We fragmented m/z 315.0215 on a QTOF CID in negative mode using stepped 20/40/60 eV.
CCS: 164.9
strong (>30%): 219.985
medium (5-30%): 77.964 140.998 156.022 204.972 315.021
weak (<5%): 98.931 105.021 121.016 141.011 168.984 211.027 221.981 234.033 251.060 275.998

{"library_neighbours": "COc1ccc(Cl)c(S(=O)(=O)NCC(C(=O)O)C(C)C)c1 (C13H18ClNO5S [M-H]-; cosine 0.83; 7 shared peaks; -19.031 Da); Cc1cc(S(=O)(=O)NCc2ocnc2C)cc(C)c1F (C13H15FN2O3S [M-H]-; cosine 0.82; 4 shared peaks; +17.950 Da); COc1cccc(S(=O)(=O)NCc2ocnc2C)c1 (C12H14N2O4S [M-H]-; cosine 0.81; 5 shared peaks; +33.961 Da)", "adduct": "[M-H]-", "neutral_mass": "316.0285", "formula": "C12H13ClN2O4S", "smiles": "C#CCC(NS(=O)(=O)c1cc(OC)ccc1Cl)C(N)=O"}
